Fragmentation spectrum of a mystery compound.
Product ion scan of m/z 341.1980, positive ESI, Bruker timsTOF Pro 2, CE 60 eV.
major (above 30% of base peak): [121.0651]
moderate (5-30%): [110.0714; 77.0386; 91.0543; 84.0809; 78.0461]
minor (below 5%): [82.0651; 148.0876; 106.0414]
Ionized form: [M+H]+. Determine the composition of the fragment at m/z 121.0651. C8H9O+. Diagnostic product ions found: 121.0651 = methoxybenzyl; 91.0543 = benzyl/tropylium; 84.0809 = tetrahydropyridinium (piperidine type); 77.0386 = phenyl. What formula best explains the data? C19H24N4O2. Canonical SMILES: COc1ccc(CC(=O)N2CCC(Nc3ccc(C)nn3)CC2)cc1. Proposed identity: 2-(4-methoxyphenyl)-1-{4-[(6-methylpyridazin-3-yl)amino]piperidin-1-yl}ethan-1-one.
